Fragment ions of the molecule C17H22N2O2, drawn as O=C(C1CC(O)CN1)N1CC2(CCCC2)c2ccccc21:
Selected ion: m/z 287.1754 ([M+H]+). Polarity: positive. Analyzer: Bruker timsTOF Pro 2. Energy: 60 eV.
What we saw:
68.0499[100]|77.0391[3]|79.0547[3]|86.0603[83]|106.0655[60]|117.0580[3]|118.0646[2]|132.0809[4]
